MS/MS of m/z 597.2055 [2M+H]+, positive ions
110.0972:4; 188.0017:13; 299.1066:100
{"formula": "C13H18N2O4S", "fragments": "188.0017 C6H6NO4S+, 110.0972 C7H12N+", "smiles": "Cn1cc(S(=O)(=O)N2CC3CCCC3C2)cc1C(=O)O", "name": "1-methyl-4-{octahydrocyclopenta[c]pyrrole-2-sulfonyl}-1H-pyrrole-2-carboxylic acid", "instrument": "Bruker timsTOF Pro 2", "collision_energy": "40 eV", "ccs": "232.5"}
